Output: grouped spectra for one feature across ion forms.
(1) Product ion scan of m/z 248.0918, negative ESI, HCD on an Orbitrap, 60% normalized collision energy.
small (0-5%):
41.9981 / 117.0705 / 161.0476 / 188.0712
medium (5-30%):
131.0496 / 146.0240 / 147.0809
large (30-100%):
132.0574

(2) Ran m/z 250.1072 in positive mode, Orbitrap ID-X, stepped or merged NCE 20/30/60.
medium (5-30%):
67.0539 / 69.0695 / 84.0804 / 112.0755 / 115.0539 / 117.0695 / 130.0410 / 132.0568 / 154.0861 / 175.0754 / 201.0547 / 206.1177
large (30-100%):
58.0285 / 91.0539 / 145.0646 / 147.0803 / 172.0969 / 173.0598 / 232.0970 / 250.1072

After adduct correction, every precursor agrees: 249.0991 from 248.0918 as [M-H]-, 249.0999 from 250.1072 as [M+H]+.
Provide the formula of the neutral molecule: C13H15NO4
Give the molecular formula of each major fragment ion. from the [M-H]- precursor, 147.0809 C10H11O-, 132.0574 C9H8O-, 131.0496 C9H7O-
Can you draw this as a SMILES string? OC(=O)C1CC(=O)N(C)C1c1cccc(OC)c1
